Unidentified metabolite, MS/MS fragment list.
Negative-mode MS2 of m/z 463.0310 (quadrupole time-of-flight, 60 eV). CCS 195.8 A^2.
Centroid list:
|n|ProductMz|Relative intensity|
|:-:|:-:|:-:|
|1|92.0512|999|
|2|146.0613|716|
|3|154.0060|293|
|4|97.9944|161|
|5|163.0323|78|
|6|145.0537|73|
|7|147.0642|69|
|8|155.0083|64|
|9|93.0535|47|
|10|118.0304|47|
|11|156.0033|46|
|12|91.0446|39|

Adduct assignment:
[M-H]-
Formula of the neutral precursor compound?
C19H17ClN4O4S2
Top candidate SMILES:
O=C(CCNC(=O)c1ccc(Cl)cc1)Nc1ccc(S(=O)(=O)Nc2nccs2)cc1
Identity:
3-[(4-chlorophenyl)formamido]-N-{4-[(1,3-thiazol-2-yl)sulfamoyl]phenyl}propanamide
